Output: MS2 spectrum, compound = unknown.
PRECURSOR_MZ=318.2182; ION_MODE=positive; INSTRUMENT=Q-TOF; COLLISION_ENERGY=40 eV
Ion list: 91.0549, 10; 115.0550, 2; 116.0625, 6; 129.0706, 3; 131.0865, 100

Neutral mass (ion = [M+H]+): 318.2182 - 1.0073 = 317.2109 Da.
With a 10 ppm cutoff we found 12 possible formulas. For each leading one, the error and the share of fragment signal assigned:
C11H27N9S -0.3 ppm, 8%
C18H27N3O2 +1.9 ppm, 100%
C11H24FN9O +6.7 ppm, 13%
C13H25F2N7 -9.5 ppm, 13%
C16H26F3N3 +9.6 ppm, 13%
Top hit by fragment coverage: C18H27N3O2 [+1.9 ppm, RDBE 7]
How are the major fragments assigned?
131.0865 C10H11+, loss of C8H17N3O2
129.0706 C10H9+, loss of C8H19N3O2
116.0625 C9H8+, loss of C9H20N3O2
91.0549 C7H7+, loss of C11H21N3O2; benzyl/tropylium
Fragment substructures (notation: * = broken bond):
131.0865 *Cc1ccc2c(c1)CCC2
129.0706 *Cc1ccc2c(c1)CCC2
116.0625 *c1ccc2c(c1)CCC2
Result: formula C18H27N3O2, SMILES CN(CC(N)=O)CC1CN(Cc2ccc3c(c2)CCC3)CCO1
